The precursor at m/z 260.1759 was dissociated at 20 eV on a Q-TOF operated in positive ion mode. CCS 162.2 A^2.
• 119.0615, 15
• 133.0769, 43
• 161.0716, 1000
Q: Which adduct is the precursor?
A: [M+H]+
Q: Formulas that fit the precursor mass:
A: C15H21N3O (+0.6 ppm), C12H22FN3O2 (-3.8 ppm), C10H21F4N3 (+5.6 ppm), C14H26ClNO (-6.4 ppm); 6 CHNOPSFCl formulas within 10 ppm
Q: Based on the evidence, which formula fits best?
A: C15H21N3O
Q: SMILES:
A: C(NCC1(C)CCC1)c1c[nH]nc1-c1ccc(C)o1
